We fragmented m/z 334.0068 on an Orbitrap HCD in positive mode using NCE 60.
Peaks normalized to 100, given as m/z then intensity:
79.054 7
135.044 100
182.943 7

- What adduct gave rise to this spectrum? [M+H]+
- Determine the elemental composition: C15H12BrNO3
- What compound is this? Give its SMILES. O=C(NCc1ccc2c(c1)OCO2)c1cccc(Br)c1
